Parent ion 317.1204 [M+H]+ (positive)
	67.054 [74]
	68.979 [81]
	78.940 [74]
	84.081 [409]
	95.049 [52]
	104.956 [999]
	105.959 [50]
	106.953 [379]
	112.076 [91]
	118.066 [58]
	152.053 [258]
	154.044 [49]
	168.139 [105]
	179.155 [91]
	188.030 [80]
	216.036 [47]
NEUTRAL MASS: 316.1125
FORMULA: C13H21ClN4OS
PRECURSOR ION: C13H22ClN4OS+
FRAGMENTS: 168.139 C10H18NO+; 112.076 C6H10NO+; 84.081 C5H10N+
RDBE: 5
SMILES: CC(C)CNC(=O)C1(NCc2nnsc2Cl)CCCC1
INSTRUMENT: Bruker timsTOF Pro 2
COLLISION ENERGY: 40 eV
CCS: 175.1
